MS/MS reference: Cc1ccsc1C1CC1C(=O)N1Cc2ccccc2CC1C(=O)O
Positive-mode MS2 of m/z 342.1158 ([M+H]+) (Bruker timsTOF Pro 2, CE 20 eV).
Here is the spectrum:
moz:165.037; h:100; label:C9H9OS+ | moz:178.086; h:15; label:C10H12NO2+ | moz:176.070; h:8; label:C10H10NO2+ | moz:167.035; h:5; label:C11H5NO+ | moz:137.043; h:4; label:C8H9S+ | moz:132.081; h:4; label:C9H10N+ | moz:342.112; h:3 | moz:131.050; h:2; label:C9H7O+
